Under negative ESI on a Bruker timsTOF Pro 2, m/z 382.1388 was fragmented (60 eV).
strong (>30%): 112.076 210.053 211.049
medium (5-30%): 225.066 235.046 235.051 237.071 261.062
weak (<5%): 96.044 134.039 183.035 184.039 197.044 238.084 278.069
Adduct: [M+HCOO]-
Formula: C17H18F3N3O
Smiles: O=C(NC)C1(C)CCN(c2ccnc3cc(C(F)(F)F)ccc23)C1
